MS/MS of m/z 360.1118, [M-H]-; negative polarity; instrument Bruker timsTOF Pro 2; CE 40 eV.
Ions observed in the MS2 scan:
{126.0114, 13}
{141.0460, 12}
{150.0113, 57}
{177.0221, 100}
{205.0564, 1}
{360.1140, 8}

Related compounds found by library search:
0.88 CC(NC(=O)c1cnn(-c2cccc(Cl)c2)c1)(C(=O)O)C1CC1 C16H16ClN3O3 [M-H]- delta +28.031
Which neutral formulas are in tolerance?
C18H20ClN3O3 (-0.7 ppm), C13H29Cl2N3S2 (+3.0 ppm), C15H20FNO8 (+4.9 ppm), C12H25Cl2N3O5 (+5.4 ppm); 87 CHNOPSFCl formulas within 10 ppm
Elemental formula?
C18H20ClN3O3
Peak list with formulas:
177.0221 C9H6ClN2-, 141.0460 C9H5N2-
Does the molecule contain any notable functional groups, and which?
carboxylic acid, amide, benzene ring, piperidine, pyrazole, aryl chloride
Report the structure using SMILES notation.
O=C(O)CCC1CCCN(C(=O)c2ccn(-c3cccc(Cl)c3)n2)C1
Molecule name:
3-{1-[1-(3-chlorophenyl)-1H-pyrazole-3-carbonyl]piperidin-3-yl}propanoic acid
